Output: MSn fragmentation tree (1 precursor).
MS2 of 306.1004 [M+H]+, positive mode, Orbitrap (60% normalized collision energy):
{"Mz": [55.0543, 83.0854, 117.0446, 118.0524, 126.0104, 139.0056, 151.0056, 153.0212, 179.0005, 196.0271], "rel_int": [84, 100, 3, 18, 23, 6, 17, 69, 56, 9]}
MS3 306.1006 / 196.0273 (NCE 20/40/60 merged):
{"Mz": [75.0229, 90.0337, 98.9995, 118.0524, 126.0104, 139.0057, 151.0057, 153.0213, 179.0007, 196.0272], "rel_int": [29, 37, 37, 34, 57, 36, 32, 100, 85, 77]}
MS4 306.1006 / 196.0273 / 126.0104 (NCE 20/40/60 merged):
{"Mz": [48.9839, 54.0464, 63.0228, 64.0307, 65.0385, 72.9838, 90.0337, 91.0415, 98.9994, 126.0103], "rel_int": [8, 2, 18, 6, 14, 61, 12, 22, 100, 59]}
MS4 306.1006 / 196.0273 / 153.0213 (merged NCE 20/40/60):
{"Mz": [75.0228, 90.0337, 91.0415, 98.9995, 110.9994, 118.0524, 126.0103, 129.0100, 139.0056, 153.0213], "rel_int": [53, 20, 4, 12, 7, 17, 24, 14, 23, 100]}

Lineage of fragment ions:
C15H17ClN3O2+, minus C7H10O gives C8H7ClN3O+, minus CHNO gives C7H6ClN2+
FORMULA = C15H16ClN3O2
SMILES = O=C(Nc1nnc(-c2ccccc2Cl)o1)C1CCCCC1
